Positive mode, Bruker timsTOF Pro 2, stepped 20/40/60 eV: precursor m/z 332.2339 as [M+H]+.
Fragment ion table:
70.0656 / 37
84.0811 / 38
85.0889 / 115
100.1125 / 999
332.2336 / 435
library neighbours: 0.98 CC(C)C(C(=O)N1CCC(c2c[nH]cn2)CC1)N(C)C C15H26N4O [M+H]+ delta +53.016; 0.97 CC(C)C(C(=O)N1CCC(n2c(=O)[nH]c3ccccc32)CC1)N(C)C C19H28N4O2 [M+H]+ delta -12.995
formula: C19H29N3O2
precursor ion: C19H30N3O2+
name: (2R)-2-(dimethylamino)-3-methyl-N-[(1-methyl-5-oxo-2-phenylpyrrolidin-3-yl)methyl]butanamide
smiles: C1(=O)CC(CNC(=O)C(C(C)C)N(C)C)C(c2ccccc2)N1C
